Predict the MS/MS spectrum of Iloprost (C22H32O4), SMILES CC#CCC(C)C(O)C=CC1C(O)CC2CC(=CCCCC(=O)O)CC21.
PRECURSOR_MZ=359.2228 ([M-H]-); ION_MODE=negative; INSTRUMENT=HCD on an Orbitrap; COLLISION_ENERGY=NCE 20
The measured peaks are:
231.1381 7,
249.1487 3,
323.2005 3,
341.2108 16,
359.2212 100
